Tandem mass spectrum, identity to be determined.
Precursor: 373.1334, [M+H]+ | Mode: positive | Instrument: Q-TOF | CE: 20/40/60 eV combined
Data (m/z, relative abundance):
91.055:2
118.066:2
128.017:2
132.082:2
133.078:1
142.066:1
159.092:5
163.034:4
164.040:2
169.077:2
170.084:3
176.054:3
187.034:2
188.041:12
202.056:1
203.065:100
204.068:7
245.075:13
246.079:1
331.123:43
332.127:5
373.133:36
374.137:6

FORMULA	C18H20N4O3S
SMILES	CC(=O)N(c1ccc(C)cc1)c1nc(Cn2c(C(C)C)noc2=O)cs1
